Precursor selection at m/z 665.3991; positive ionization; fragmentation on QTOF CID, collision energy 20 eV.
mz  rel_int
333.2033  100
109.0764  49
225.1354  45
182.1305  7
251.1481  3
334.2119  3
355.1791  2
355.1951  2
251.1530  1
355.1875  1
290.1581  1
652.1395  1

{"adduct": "[2M+H]+", "formula": "C16H24N6O2", "smiles": "CC(NC(=O)NC(c1nc(C2CC2)no1)C(C)C)c1cnn(C)c1"}
